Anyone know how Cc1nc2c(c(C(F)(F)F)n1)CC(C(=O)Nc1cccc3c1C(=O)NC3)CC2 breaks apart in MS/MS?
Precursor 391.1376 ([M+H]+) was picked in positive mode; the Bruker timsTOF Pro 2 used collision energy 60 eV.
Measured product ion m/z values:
**major (over 30%)** 149.0720 215.0800
**moderate (5 to 30%)** 174.0533 200.0564 195.0742 154.0470 132.0454 131.0611 213.0646 127.0362 121.0768 104.0505
CCS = 188.6
